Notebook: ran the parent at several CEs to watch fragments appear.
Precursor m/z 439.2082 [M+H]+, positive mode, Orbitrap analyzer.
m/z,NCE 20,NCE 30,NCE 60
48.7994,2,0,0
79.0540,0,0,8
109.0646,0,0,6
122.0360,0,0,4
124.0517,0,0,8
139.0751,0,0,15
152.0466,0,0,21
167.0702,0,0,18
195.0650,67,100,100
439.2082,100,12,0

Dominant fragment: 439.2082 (C22H27N6O4+) at low energy, 195.0650 (C10H11O4+) at high energy.
1. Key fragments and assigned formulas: 195.0650 C10H11O4+; 167.0702 C9H11O3+; 139.0751 C8H11O2+
2. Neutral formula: C22H26N6O4
3. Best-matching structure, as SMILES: COc1cc(C(=O)N2CC3CN(c4ncnc5c4ncn5C)CC3C2)cc(OC)c1OC
